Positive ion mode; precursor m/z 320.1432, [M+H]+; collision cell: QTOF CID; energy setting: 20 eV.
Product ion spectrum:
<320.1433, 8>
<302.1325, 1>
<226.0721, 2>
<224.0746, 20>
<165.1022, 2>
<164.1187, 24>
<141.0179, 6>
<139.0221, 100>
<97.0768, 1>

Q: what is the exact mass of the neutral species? 319.1354. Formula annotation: C16H21N3O2S. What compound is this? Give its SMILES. Cc1cc(C(=O)NC2CCOC2c2cnn(C)c2C)c(C)s1.
